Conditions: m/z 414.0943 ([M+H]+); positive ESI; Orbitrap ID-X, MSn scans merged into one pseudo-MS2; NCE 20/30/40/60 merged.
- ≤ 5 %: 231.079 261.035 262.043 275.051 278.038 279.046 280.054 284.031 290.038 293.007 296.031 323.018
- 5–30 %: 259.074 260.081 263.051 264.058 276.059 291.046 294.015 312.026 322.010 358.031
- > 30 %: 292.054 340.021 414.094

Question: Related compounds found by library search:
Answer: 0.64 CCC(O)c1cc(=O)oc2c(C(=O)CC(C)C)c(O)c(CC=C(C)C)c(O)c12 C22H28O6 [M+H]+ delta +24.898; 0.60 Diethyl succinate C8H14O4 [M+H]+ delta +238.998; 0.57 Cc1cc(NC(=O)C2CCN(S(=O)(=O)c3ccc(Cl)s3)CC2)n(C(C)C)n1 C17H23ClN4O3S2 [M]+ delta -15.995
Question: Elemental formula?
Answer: C20H19N3O3S2
Question: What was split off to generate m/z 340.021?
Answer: C4H10O
Question: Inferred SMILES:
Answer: CC(C)(C)S(=O)(=O)c1cc2c(Nc3ccc4scnc4c3)ccnc2cc1O
